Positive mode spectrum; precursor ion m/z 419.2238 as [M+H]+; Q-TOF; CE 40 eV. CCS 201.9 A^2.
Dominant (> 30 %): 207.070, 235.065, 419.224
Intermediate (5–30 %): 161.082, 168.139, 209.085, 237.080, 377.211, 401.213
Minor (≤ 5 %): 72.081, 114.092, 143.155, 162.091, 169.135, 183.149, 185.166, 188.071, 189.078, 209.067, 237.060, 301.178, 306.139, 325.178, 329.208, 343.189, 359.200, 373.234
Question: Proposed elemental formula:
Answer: C20H30N6O2S
Question: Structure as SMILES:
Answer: CCC1CN(C(=O)Cc2c(C)nc3nc(SC)nn3c2C)C(CC)CN1C(C)=O
